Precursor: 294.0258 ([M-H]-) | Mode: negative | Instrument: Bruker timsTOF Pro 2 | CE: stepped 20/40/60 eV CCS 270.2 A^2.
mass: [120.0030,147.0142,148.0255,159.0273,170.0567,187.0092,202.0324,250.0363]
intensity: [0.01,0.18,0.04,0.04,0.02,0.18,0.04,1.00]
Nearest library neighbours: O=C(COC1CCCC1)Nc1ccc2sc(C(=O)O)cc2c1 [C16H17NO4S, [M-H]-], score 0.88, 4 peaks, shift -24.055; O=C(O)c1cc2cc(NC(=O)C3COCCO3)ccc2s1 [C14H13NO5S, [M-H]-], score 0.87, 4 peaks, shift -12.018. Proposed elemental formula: C13H13NO3S2. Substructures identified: carboxylic acid; amide; thioether; benzene ring; thiophene. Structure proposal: CSC(C)C(=O)Nc1ccc2sc(C(=O)O)cc2c1. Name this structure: 5-[2-(methylsulfanyl)propanamido]-1-benzothiophene-2-carboxylic acid.
